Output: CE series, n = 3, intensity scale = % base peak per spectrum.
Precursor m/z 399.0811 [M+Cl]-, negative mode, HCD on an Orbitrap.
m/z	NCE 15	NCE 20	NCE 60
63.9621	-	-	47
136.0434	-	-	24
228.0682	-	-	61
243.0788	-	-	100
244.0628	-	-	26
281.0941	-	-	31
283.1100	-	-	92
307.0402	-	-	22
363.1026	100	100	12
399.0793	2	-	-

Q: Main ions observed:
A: 228.0682 C11H7FN5-, 136.0434 C4H10NO2S-, 63.9621 O2S-
Q: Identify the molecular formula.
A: C15H17FN6O2S
Q: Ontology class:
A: Pyridines and derivatives / Bipyridines and oligopyridines
Q: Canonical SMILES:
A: c1c(-c2cncc(S(=O)(=O)NC(C)(C)C)c2)cn2nc(N)nc2c1F
